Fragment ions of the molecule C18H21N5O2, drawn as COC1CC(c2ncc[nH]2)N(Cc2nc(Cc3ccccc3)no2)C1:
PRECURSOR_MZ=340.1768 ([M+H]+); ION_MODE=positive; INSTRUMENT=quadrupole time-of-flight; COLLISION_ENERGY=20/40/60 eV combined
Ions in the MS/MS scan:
(69.045, 13) [C3H5N2+] | (80.049, 13) [C5H6N+] | (91.055, 100) [C7H7+] | (95.061, 8) [C5H7N2+] | (107.061, 2) [C6H7N2+] | (112.076, 6) [C6H10NO+] | (119.061, 9) [C7H7N2+] | (148.087, 6) [C8H10N3+] | (180.114, 27) [C9H14N3O+] | (240.114, 6) [C14H14N3O+] | (272.140, 56) [C15H18N3O2+] | (340.178, 41) [C18H22N5O2+]
Collision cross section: 178.3
